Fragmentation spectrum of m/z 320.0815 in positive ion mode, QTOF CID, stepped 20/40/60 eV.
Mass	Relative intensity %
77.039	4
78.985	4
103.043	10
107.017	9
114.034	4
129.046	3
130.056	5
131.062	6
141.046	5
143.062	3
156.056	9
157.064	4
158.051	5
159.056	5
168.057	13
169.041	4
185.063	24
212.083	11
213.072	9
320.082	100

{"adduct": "[M+H]+", "neutral_mass": "319.0739", "formula": "C13H13N5O3S", "fragments": "107.017 C3H7O2S+, 78.985 CH3O2S+, 77.039 C6H5+", "groups": "sulfone; benzene ring; pyrimidine", "smiles": "CS(=O)(=O)CCn1cnc2c(nnn2-c2ccccc2)c1=O", "name": "6-(2-methanesulfonylethyl)-3-phenyl-3H,6H,7H-[1,2,3]triazolo[4,5-d]pyrimidin-7-one"}
